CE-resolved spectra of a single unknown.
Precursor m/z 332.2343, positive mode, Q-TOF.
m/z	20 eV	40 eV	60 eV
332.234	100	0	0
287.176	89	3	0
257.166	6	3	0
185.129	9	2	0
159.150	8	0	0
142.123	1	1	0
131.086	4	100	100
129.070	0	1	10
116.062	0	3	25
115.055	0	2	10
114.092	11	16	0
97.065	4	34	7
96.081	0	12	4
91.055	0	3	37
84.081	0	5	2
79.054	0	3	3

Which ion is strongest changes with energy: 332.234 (C19H30N3O2+) at the low end, 131.086 (C10H11+) at the high end.
Adduct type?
[M+H]+
Elemental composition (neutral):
C19H29N3O2
Write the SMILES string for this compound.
CN(C)C1(CNC(=O)NCc2ccc3c(c2)CCC3)CCOCC1
Known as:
3-[(2,3-dihydro-1H-inden-5-yl)methyl]-1-{[4-(dimethylamino)oxan-4-yl]methyl}urea
